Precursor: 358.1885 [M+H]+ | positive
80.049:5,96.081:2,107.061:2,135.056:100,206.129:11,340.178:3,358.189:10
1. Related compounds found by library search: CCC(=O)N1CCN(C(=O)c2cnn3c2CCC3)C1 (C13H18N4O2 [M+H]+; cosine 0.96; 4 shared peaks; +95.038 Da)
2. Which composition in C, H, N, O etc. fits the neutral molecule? C18H23N5O3
3. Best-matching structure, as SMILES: O=C(c1cnn2c1CCC2)N1CCCC(O)(Cc2nc(C3CC3)no2)C1
4. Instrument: Bruker timsTOF Pro 2
5. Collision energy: 20/40/60 eV combined
6. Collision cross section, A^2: 185.1
